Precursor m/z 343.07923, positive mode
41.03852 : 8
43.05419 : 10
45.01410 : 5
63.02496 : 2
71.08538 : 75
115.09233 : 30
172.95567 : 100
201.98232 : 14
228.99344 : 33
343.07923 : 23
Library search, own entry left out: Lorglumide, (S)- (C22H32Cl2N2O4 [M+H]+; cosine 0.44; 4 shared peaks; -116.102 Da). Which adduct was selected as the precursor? [M+H-H2O]+. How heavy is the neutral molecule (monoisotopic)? 360.0815. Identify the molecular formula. C14H19BCl2N2O4. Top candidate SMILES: CC(C)CC(NC(=O)CNC(=O)c1cc(Cl)ccc1Cl)B(O)O. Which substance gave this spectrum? Ixazomib. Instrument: Orbitrap ID-X. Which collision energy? stepped or merged NCE 20/30/60.
